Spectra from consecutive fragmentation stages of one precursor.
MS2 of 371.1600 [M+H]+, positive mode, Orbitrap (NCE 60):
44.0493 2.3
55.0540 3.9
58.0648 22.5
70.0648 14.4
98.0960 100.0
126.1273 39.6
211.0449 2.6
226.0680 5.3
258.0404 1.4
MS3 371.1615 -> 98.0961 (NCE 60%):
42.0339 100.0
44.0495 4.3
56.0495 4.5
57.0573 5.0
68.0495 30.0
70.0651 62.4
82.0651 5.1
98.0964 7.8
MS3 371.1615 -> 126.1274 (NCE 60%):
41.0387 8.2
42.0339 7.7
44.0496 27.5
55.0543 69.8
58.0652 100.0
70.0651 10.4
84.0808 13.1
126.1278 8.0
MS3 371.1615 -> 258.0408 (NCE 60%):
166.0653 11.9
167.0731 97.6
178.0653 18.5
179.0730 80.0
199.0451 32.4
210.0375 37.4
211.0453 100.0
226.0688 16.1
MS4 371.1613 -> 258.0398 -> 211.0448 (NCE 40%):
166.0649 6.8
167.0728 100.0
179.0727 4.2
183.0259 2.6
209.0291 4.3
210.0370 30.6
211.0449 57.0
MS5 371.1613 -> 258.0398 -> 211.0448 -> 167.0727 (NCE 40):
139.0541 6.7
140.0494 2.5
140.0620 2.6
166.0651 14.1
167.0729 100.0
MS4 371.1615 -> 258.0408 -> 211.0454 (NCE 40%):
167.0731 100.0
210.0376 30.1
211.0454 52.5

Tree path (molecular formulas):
C21H27N2S2+ -(C15H15NS2)-> C6H12N+
C21H27N2S2+ -(C13H11NS2)-> C8H16N+
C21H27N2S2+ -(C7H15N)-> C14H12NS2+ -(CH3S)-> C13H9NS+ -(CS)-> C12H9N+
1. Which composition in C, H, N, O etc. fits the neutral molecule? C21H26N2S2
2. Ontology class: Benzothiazines / Phenothiazines
3. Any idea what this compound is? thioridazine
4. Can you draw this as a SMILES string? CSc1ccc2c(c1)N(CCC1CCCCN1C)c1ccccc1S2
